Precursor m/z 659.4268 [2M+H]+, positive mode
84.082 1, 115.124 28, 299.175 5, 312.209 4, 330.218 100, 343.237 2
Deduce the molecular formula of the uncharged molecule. C19H27N3O2. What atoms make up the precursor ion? C38H55N6O4+. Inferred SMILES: CNCC1CCCN1C(=O)C1CCN(c2ccc(C)c(C)c2)C1=O. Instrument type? Bruker timsTOF Pro 2. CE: 40 eV. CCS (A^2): 260.4.
